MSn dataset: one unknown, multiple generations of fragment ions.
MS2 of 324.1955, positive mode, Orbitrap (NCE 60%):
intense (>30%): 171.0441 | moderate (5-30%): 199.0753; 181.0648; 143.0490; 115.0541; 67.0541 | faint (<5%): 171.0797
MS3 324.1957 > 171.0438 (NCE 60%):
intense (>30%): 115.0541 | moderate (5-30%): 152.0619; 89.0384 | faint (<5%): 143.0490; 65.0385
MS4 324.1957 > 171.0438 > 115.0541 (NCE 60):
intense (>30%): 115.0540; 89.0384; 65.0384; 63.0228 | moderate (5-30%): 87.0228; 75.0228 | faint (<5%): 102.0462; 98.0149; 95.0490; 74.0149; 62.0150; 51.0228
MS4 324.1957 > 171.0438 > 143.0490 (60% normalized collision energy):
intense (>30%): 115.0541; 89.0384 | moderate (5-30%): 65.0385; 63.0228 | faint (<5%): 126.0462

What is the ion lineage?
C21H26NO2+ -(C10H19N)-> C11H7O2+ -(C2O2)-> C9H7+
C21H26NO2+ -(C10H19N)-> C11H7O2+ -(CO)-> C10H7O+
Ionization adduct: [M+H]+. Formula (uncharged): C21H25NO2. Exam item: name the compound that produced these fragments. N-[2-(1-cyclohexen-1-yl)ethyl]-2-ethoxy-1-naphthamide. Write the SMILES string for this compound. CCOc1ccc2ccccc2c1C(=O)NCCC1=CCCCC1.
